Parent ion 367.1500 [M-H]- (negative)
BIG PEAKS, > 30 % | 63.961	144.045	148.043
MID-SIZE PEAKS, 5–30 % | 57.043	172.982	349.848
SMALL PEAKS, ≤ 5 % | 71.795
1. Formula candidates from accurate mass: C18H25FN2O3S (+0.8 ppm), C18H23ClF2N4 (-1.8 ppm), C19H26FO4P (+5.4 ppm), C14H26F5O3P (+9.0 ppm); 82 CHNOPSFCl formulas within 10 ppm
2. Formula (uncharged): C18H25FN2O3S
3. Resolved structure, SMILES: CC(CC(=O)N1CC(S(=O)(=O)NC2CCCC2)C1)c1ccccc1F
4. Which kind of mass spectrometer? Bruker timsTOF Pro 2
5. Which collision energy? 60 eV
6. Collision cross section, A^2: 209.2
